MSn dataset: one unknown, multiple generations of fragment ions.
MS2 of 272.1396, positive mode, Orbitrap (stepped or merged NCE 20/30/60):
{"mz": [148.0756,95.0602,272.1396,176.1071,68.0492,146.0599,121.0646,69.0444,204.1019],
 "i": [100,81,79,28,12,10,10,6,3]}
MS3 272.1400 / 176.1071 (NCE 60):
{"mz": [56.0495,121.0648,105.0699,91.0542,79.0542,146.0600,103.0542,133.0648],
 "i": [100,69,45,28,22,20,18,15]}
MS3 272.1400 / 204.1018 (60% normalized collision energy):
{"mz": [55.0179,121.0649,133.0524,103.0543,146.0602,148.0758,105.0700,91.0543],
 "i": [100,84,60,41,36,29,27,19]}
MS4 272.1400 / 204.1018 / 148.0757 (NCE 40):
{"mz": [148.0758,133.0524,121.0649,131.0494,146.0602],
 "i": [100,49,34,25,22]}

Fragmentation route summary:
C15H18N3O2+, minus C4H4N2O gives C11H14NO+
C15H18N3O2+, minus C3H4N2 gives C12H14NO2+, minus C3H4O gives C9H10NO+
1. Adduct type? [M+H]+
2. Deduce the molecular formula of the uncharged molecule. C15H17N3O2
3. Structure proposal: CC(C(=O)N1CCc2ccc(O)cc2C1)n1cccn1
